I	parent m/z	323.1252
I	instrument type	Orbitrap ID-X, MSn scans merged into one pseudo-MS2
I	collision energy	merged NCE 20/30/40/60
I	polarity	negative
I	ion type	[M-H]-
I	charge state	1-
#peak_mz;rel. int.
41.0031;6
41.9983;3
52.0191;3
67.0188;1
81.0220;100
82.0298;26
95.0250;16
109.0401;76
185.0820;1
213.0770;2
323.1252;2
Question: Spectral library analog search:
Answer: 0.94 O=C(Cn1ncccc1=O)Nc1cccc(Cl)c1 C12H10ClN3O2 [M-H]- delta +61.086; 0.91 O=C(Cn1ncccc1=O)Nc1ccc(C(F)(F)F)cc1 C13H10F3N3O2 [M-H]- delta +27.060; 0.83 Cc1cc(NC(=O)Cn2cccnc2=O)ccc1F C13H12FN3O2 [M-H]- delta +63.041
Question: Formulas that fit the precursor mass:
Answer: C21H18F2O (-0.3 ppm), C16H16N6O2 (-3.1 ppm), C9H21FN8S2 (+3.1 ppm), C17H25O2PS (+3.7 ppm), C18H19F3O2 (-3.8 ppm); 26 CHNOPSFCl formulas within 5 ppm
Question: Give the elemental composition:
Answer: C16H16N6O2
Question: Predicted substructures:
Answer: amide; pyridine; pyrazole
Question: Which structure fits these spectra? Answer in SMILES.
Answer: Cn1nccc1-c1cncc(CNC(=O)Cn2ncccc2=O)c1
